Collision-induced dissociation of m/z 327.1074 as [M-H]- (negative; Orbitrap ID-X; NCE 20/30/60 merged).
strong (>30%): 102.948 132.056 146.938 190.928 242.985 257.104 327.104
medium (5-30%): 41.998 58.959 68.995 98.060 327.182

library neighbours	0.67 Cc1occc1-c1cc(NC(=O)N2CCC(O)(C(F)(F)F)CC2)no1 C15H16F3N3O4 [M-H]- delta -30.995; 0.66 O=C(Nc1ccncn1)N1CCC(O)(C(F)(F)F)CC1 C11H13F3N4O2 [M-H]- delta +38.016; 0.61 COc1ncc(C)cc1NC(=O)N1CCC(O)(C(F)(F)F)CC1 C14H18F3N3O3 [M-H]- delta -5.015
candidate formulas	C14H15F3N4O2 (-0.1 ppm), C10H21ClN4O6 (-0.9 ppm), C17H14F2N4O (+3.4 ppm), C18H23Cl2F (-4.3 ppm); 32 CHNOPSFCl formulas within 5 ppm
formula	C14H15F3N4O2
fragments	257.104 C13H13N4O2-; 132.056 C7H6N3-; 98.060 C5H8NO-; 68.995 CF3-; 41.998 CNO-
smiles	O=C(Nc1ccn2ccnc2c1)N1CCC(O)(C(F)(F)F)CC1
